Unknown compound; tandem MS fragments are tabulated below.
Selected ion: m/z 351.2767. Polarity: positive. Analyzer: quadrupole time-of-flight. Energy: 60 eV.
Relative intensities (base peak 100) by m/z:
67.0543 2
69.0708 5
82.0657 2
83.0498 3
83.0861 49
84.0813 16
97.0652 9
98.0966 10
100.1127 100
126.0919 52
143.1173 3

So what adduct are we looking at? [M+H]+. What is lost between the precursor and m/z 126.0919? C12H23N3O. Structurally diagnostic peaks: 84.0813 = tetrahydropyridinium (piperidine type). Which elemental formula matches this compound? C19H34N4O2. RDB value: 5. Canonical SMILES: CC1CCN(C(=O)NCC(NC(=O)N2CCC(C)CC2)C2CC2)CC1.
